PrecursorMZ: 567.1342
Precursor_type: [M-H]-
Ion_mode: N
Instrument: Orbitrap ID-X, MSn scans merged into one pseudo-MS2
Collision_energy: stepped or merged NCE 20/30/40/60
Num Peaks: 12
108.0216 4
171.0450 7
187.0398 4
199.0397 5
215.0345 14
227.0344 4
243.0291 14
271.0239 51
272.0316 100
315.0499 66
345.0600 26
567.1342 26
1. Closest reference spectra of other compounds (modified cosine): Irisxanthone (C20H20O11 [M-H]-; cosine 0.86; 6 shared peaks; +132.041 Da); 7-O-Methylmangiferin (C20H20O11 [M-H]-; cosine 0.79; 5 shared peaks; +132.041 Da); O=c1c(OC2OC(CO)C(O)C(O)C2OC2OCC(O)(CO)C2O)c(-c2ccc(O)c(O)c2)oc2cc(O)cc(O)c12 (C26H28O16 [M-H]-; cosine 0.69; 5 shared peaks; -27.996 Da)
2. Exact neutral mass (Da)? 568.1428
3. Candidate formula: C25H28O15
4. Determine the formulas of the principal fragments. 345.0600 C17H13O8-, 315.0499 C16H11O7-, 272.0316 C14H8O6-, 271.0239 C14H7O6-, 243.0291 C13H7O5-
5. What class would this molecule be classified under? 1-benzopyrans
6. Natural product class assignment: Shikimates and Phenylpropanoids / Xanthones
7. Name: Polygalaxanthone III
8. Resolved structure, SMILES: COc1cc2c(=O)c3c(O)c(C4OC(COC5OCC(O)(CO)C5O)C(O)C(O)C4O)c(O)cc3oc2cc1O
9. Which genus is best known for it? Polygala
